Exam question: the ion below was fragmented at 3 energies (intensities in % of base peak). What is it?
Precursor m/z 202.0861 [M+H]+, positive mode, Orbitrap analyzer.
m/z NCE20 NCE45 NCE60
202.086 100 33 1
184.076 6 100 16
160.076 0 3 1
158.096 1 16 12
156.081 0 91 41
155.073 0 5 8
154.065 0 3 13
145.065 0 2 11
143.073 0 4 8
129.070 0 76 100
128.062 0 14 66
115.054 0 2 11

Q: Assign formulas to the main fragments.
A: 184.076 C12H10NO+, 158.096 C11H12N+, 156.081 C11H10N+, 154.065 C11H8N+
Q: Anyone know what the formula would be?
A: C12H11NO2
Q: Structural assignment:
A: Cc1nc2ccccc2c(C)c1C(=O)O
